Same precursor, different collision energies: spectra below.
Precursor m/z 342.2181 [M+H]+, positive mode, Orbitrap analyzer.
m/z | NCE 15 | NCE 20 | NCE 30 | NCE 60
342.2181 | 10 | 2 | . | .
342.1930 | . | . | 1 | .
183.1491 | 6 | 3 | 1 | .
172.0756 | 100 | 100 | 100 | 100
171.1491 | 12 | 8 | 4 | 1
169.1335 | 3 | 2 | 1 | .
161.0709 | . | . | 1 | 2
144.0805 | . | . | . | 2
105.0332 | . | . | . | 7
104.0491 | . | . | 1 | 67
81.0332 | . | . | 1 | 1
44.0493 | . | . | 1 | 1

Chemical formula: C20H27N3O2. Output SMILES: Cc1nc(-c2ccccc2)oc1CN1CCN(CC2CCCO2)CC1.
